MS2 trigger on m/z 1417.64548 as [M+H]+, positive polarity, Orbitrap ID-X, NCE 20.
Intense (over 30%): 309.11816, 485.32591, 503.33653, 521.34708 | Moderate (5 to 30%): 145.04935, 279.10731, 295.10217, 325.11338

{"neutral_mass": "1416.6409", "formula": "C64H104O34", "smiles": "CC1OC(OC2C(OC(=O)C34CCC(C)(C)CC3C3=CCC5C6(C)CC(O)C(OC7OC(COC8OC(COC9OC(CO)C(O)C(O)C9O)C(O)C(O)C8O)C(O)C(O)C7O)C(CO)(CO)C6CCC5(C)C3(C)CC4O)OCC(O)C2O)C(O)C(O)C1OC1OCC(O)C(O)C1O", "name": "Deapi-platycoside E", "main_family": "Campanulaceae"}
